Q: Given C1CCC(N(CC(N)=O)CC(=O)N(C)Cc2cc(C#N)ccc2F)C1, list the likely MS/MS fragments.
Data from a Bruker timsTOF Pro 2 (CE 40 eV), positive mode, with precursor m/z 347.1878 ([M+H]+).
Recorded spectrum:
177.083 100 C10H10FN2+
134.041 45 C8H5FN+
234.105 21 C12H13FN3O+
87.055 18 C3H7N2O+
165.083 9 C9H10FN2+
155.119 9 C8H15N2O+
163.067 7 C9H8FN2+
CCS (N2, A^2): 182.7
